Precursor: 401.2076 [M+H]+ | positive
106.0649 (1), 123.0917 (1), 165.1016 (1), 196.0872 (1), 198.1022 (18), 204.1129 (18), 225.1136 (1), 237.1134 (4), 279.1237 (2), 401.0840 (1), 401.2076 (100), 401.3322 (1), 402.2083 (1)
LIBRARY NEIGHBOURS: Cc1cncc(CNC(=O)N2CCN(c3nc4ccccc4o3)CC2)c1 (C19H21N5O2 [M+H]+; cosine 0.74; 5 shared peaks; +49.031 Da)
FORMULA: C23H24N6O
FRAGMENTS: 237.1134 C14H13N4+
SMILES: Cc1ccc(-c2nc3cnccn3c2NCCC(=O)NC(C)c2ccccn2)cc1
INSTRUMENT: Orbitrap ID-X
COLLISION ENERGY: 20% (normalized)
